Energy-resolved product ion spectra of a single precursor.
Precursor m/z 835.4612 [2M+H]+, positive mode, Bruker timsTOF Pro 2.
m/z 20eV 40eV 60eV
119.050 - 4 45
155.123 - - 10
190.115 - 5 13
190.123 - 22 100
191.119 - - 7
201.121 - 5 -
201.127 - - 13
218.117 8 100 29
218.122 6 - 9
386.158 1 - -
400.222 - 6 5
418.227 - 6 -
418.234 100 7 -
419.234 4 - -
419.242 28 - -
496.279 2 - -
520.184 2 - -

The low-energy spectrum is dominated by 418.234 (C22H32N3O5+), the high-energy spectrum by 190.123 (C12H16NO+).
fragments	418.234 C22H32N3O5+, 218.117 C13H16NO2+, 190.123 C12H16NO+, 119.050 C8H7O+
formula	C22H31N3O5
smiles	Cc1ccc(C(=O)NC(C(=O)NC2CCN(C(C(=O)O)C(C)C)C2=O)C(C)C)cc1
name	3-methyl-2-(3-{3-methyl-2-[(4-methylphenyl)formamido]butanamido}-2-oxopyrrolidin-1-yl)butanoic acid
